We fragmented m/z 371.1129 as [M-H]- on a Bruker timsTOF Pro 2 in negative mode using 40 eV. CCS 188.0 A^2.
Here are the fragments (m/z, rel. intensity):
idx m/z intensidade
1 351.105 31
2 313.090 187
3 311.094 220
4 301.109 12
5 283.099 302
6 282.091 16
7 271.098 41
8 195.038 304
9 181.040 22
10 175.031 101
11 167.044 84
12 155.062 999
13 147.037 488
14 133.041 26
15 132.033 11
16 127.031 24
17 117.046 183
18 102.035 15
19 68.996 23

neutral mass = 372.1198
formula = C19H15F3N4O
rdbe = 13
groups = amide, aniline nitrogen, benzene ring, pyrimidine, trifluoromethyl
smiles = O=C(Nc1ccccc1NCC(F)(F)F)c1cnc(-c2ccccc2)nc1
